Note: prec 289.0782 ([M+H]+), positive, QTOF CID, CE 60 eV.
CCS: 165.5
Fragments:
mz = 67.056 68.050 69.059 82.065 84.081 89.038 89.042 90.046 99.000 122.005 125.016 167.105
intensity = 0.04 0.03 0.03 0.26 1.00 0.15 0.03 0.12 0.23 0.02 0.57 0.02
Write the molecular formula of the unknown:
C12H17ClN2O2S
Structure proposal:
Cc1cc(Cl)ccc1S(=O)(=O)NC1CCNCC1
